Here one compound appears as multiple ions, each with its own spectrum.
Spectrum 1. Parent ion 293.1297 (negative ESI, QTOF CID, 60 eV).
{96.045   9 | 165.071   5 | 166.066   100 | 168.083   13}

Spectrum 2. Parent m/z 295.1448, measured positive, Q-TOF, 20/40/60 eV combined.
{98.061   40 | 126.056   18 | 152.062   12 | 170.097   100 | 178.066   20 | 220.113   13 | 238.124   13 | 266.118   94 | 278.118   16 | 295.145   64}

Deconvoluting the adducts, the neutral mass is 294.1370 from 293.1297 as [M-H]-; 294.1375 from 295.1448 as [M+H]+.
Which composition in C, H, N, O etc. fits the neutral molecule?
C18H18N2O2
Identify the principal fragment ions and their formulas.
from the [M-H]- precursor, 168.083 C12H10N-; 166.066 C12H8N-; 96.045 C5H6NO-
Identify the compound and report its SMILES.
O=C1CCC(C(=O)Nc2ccccc2-c2ccccc2)CN1
Which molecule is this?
N-{[1,1'-biphenyl]-2-yl}-6-oxopiperidine-3-carboxamide
